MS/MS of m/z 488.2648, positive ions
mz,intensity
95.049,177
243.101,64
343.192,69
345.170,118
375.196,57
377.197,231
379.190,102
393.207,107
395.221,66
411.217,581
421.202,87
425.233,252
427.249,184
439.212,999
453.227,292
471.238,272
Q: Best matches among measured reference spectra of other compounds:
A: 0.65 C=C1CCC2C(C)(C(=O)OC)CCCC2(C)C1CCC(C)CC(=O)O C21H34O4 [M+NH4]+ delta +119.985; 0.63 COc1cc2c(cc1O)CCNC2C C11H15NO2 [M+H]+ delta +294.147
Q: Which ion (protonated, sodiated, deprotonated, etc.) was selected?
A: [M+NH4]+
Q: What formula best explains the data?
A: C27H34O7
Q: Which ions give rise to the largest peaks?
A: 471.238 C27H35O7+; 453.227 C27H33O6+; 439.212 C26H31O6+; 427.249 C26H35O5+; 425.233 C26H33O5+; 411.217 C25H31O5+; 377.197 C21H29O6+; 95.049 C6H7O+
Q: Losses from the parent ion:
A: H3N (ammonia from the adduct) to 471.238
Q: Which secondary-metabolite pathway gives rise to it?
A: Terpenoids > Triterpenoids
Q: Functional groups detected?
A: ester, lactone, ketone, methoxy, furan
Q: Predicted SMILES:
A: C=C1C2CCC3(C)C(c4ccoc4)OC(=O)CC13OC1CC(=O)C(C)(C)C(CC(=O)OC)C12C
Q: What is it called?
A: Methyl angolensate
Q: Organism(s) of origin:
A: Swietenia mahagoni, Khaya senegalensis, Entandrophragma angolense and others
Q: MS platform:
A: Orbitrap ID-X
Q: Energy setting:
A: NCE 20
